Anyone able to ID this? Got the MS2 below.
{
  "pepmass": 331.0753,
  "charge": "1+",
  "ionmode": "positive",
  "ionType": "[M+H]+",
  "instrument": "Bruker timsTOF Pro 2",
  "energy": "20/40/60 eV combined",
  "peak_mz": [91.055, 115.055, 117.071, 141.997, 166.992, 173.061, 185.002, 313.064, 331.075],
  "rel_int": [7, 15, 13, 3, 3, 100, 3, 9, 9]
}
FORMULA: C16H14N2O4S
SMILES: Cc1c(C(=O)NCc2nc(C(=O)O)cs2)oc2c(C)cccc12
